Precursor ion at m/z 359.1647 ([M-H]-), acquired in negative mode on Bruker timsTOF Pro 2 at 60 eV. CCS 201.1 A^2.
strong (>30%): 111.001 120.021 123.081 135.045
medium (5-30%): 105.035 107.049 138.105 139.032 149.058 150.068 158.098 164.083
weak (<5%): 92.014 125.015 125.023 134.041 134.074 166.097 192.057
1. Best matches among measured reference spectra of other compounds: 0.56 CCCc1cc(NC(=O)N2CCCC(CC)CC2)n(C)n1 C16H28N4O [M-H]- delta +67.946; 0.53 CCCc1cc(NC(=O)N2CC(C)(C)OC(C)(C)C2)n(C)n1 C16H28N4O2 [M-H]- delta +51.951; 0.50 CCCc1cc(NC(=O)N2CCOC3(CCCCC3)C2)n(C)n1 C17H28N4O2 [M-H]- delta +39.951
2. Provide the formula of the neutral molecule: C19H25ClN4O
3. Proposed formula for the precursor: C19H24ClN4O-
4. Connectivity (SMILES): CCCc1cc(NC(=O)N2CCC(c3ccc(Cl)cc3)CC2)n(C)n1
